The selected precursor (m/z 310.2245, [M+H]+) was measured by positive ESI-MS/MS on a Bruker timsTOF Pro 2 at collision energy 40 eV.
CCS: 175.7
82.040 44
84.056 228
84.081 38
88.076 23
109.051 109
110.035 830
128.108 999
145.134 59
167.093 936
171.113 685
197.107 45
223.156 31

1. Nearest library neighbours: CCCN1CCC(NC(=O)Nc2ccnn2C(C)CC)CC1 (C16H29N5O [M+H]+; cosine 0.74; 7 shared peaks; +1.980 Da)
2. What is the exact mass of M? 309.2165
3. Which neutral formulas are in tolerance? C15H27N5O2 (+2.4 ppm), C14H31NO6 (+6.7 ppm), C12H31N5O2S (-8.5 ppm); 8 CHNOPSFCl formulas within 10 ppm
4. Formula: C15H27N5O2
5. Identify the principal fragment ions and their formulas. 171.113 C8H15N2O2+; 167.093 C7H11N4O+; 128.108 C7H14NO+; 110.035 C4H4N3O+; 84.056 C3H6N3+
6. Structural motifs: tertiary amine; urea; morpholine; pyrazole
7. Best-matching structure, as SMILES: CC(C)(C)n1nccc1NC(=O)NC(C)CN1CCOCC1
